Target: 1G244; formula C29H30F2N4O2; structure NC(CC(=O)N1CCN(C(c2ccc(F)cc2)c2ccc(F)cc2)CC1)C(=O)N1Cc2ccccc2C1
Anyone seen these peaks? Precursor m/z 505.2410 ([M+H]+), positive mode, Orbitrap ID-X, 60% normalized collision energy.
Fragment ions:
118.0651 / 2, 183.0606 / 38, 200.0708 / 3, 201.0513 / 7, 203.0667 / 100.
